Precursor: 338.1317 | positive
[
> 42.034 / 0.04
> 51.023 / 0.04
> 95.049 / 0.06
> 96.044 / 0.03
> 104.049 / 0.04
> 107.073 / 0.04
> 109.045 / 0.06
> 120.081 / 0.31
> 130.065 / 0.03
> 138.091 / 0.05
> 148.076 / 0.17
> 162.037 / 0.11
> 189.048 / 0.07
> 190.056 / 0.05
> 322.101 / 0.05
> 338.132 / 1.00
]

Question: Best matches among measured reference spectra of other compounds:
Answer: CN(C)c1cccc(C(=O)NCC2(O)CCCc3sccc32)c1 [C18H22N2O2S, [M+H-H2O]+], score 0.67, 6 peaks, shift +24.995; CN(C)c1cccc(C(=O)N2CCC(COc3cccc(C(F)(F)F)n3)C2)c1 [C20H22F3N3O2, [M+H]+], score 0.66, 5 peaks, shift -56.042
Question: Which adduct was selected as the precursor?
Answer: [M+H]+
Question: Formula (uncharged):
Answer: C19H19N3OS
Question: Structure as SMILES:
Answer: CN(C)c1cccc(C(=O)NCc2ccnc(-c3ccsc3)c2)c1
Question: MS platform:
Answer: Orbitrap ID-X, MSn scans merged into one pseudo-MS2
Question: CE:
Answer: stepped or merged NCE 20/40/60
